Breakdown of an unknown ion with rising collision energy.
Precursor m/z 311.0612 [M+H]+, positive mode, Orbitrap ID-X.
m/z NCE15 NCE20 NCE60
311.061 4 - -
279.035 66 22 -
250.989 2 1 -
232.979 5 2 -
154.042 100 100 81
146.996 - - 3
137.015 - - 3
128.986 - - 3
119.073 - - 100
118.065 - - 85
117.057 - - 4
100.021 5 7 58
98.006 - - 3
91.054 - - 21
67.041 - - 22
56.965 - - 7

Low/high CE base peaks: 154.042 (C8H9ClN+) / 119.073 (C8H9N+).
Note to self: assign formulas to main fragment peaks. 279.035 C13H12ClN2OS+, 154.042 C8H9ClN+, 119.073 C8H9N+, 118.065 C8H8N+, 100.021 C4H6NS+, 91.054 C7H7+. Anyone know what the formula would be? C14H15ClN2O2S. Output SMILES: COC(CNC(=O)Nc1cccs1)c1ccccc1Cl.
